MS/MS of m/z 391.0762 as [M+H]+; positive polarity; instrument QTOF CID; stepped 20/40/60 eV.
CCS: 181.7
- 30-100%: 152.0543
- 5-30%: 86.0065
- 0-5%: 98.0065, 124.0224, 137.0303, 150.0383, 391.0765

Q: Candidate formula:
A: C16H17F3N2O2S2
Q: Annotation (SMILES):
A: c1cc(CC(F)(F)F)ccc1S(=O)(=O)NC1(c2nccs2)CCCC1
Q: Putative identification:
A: N-[1-(1,3-thiazol-2-yl)cyclopentyl]-4-(2,2,2-trifluoroethyl)benzene-1-sulfonamide
